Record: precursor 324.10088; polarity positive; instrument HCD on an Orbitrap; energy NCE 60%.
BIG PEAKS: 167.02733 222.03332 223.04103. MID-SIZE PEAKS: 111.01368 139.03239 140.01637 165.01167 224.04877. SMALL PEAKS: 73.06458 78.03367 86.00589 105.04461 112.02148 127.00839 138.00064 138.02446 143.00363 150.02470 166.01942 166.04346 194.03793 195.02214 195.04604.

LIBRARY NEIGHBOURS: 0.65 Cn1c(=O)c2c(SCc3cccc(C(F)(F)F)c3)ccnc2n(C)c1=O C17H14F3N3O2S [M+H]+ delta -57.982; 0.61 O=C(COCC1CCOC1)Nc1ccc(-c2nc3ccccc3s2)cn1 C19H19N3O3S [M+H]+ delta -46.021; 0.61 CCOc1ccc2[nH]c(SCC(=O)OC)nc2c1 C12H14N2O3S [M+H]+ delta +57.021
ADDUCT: [M+H]+
FORMULA: C14H17N3O4S
FRAGMENTS: 224.04877 C9H10N3O2S+, 222.03332 C9H8N3O2S+, 166.04346 C7H8N3S+
SMILES: CCC(Sc1ccnc2c1c(=O)n(C)c(=O)n2C)C(=O)OC
